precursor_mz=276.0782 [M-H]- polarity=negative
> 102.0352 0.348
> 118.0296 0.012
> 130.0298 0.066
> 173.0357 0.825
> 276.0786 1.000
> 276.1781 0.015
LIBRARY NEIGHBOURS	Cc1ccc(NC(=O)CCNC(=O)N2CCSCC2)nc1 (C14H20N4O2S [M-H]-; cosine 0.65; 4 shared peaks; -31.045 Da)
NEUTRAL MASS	277.0851
FORMULA	C16H11N3O2
SMILES	N#Cc1ccc(C(=O)Nc2ccc3c(c2)CC(=O)N3)cc1
INSTRUMENT	Bruker timsTOF Pro 2
COLLISION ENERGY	stepped 20/40/60 eV
CCS	166.5
